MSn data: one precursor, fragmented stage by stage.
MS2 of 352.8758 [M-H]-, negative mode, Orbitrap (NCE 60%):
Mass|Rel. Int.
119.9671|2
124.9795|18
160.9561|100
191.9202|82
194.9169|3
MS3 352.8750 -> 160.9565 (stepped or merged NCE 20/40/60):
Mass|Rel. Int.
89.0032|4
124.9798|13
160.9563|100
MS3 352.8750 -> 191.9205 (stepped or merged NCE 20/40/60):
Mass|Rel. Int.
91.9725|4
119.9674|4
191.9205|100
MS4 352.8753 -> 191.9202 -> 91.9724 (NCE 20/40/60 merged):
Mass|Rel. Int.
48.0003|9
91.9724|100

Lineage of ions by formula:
C12H5Cl4O2S- -(C6H2Cl2OS)-> C6H3Cl2O-
C12H5Cl4O2S- -(C6H3Cl2O)-> C6H2Cl2OS-
1. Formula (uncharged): C12H6Cl4O2S
2. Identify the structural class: Organosulfur compounds > Thioethers > Aryl thioethers
3. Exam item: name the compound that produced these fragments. bithionol
4. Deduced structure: Oc1c(Cl)cc(Cl)cc1Sc1cc(Cl)cc(Cl)c1O
